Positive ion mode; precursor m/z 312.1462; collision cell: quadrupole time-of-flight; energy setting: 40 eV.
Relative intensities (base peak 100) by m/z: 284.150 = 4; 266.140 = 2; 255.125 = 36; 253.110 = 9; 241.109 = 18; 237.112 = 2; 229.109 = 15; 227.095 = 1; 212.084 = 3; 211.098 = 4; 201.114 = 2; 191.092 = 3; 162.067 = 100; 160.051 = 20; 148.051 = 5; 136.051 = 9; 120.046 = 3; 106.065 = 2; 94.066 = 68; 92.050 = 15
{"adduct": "[M+H]+", "formula": "C16H17N5O2", "groups": "amide, lactam, aniline nitrogen, pyridine, piperazine", "smiles": "Cc1cccc(C(=O)Nc2ccc(N3CCNC(=O)C3)nc2)n1"}
